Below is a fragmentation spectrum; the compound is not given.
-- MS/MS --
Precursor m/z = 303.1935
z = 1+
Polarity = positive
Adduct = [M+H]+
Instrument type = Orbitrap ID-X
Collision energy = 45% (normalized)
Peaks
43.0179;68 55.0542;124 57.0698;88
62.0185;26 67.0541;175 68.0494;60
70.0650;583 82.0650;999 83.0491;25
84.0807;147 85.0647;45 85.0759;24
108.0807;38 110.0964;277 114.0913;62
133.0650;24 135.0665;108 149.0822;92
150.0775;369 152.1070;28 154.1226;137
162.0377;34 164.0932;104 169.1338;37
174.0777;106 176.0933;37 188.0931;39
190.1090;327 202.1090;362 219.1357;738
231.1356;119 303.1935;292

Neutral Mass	302.1855
Fragments	219.1357 C10H15N6+; 202.1090 C10H12N5+; 190.1090 C9H12N5+; 150.0775 C6H8N5+; 110.0964 C7H12N+; 82.0650 C5H8N+; 70.0650 C4H8N+; 67.0541 C5H7+
Formula	C15H22N6O
Rdbe	8
Groups	tertiary amine, pyrrolidine
Smiles	Cc1nnc2c(NC3CCN(C4CCOCC4)C3)nccn12
